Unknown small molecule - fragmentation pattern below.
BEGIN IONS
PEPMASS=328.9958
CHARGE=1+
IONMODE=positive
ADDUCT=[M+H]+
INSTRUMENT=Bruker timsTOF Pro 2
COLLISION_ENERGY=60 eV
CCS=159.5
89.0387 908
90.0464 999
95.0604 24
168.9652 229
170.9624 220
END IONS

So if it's [M+H]+, the molecule itself is 328.9958 - 1.0073 = 327.9885 Da.
Allowing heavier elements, C12H13BrN2O2S fits at +1.3 ppm (RDBE 7).
Peak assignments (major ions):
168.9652 C7H6Br+, loss of C5H8N2O2S
90.0464 C7H6+, loss of C5H8BrN2O2S
89.0387 C7H5+, loss of C5H9BrN2O2S
Fragment-to-structure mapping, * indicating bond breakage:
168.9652 *c1cc(Br)ccc1C
90.0464 *c1ccc(C)c(*)c1
89.0387 *c1ccc(C)c(*)c1
Structure: c1(C)cc(C)nn1S(=O)(=O)c1cc(Br)ccc1C (C12H13BrN2O2S).
